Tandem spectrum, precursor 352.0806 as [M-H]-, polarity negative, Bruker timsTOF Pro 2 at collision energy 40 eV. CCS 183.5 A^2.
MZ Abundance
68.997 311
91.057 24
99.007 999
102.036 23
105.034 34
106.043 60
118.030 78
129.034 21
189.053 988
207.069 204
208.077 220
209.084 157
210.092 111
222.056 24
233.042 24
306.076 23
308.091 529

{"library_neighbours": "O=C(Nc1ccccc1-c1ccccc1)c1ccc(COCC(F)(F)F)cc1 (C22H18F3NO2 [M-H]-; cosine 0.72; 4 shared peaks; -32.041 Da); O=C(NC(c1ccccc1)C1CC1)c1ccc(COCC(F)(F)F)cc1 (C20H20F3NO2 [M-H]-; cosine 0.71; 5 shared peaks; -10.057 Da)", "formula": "C17H14F3NO4", "precursor_ion": "C17H13F3NO4-", "fragments": "308.091 C16H13F3NO2-; 210.092 C14H12NO-; 208.077 C14H10NO-; 207.069 C14H9NO-; 189.053 C9H8F3O-; 118.030 C7H4NO-; 99.007 C2H2F3O-; 68.997 CF3-", "groups": "carboxylic acid; amide; benzene ring; trifluoromethyl", "smiles": "O=C(Nc1ccccc1C(=O)O)c1ccc(COCC(F)(F)F)cc1"}
